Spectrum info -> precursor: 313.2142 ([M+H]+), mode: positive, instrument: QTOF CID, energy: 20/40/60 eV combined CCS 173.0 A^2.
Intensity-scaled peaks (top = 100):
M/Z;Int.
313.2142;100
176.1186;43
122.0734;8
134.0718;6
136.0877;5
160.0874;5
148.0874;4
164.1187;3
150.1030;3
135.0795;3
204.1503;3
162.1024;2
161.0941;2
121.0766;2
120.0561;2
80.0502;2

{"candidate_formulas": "C19H27F3 (+1.4 ppm), C17H24N6 (+2.2 ppm), C16H28N2O4 (+6.5 ppm), C10H29N6O3P (+9.8 ppm); 17 CHNOPSFCl formulas within 10 ppm", "formula": "C17H24N6", "precursor_ion": "C17H25N6+", "smiles": "Cc1nc(C)c(C)c(N2CCCC(c3nncn3C3CC3)C2)n1", "name": "4-[3-(4-cyclopropyl-4H-1,2,4-triazol-3-yl)piperidin-1-yl]-2,5,6-trimethylpyrimidine"}
